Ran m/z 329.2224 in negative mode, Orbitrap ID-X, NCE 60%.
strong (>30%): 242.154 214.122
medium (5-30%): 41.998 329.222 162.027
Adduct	[M-H]-
Neutral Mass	330.2307
Candidate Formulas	C15H31ClN6 (-0.6 ppm), C13H27FN8O (+1.5 ppm), C20H30N2O2 (-3.2 ppm), C18H29F3N2 (+4.2 ppm); 7 CHNOPSFCl formulas within 5 ppm
Formula	C20H30N2O2
Rdbe	7
Groups	amide, benzene ring
Smiles	CC(C)NC(=O)C1(c2ccc(NC(=O)C(C)C)cc2)CCCCC1
